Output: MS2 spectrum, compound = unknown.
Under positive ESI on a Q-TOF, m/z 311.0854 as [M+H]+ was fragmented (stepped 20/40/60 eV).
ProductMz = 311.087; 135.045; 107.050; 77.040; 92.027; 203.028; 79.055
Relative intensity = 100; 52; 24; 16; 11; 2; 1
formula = C17H14N2O2S
groups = amide, methoxy, benzene ring, thiazole
smiles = COc1cccc(C(=O)Nc2scnc2-c2ccccc2)c1
name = 3-methoxy-N-(4-phenyl-1,3-thiazol-5-yl)benzamide
